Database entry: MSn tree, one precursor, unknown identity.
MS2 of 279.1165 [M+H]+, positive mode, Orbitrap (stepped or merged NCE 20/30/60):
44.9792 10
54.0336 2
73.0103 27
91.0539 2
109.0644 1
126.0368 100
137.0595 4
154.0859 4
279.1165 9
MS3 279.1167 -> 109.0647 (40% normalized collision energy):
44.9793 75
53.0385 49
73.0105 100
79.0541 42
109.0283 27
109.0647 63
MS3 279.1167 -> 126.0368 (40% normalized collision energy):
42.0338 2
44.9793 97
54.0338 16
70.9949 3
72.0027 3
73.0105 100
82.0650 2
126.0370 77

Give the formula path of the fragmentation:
C14H19N2O2S+ -(C7H10N2OS)-> C7H9O+
C14H19N2O2S+ -(C8H11NO2)-> C6H8NS+
FORMULA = C14H18N2O2S
SMILES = Cc1csc(C(C)NC(=O)c2occc2C(C)C)n1
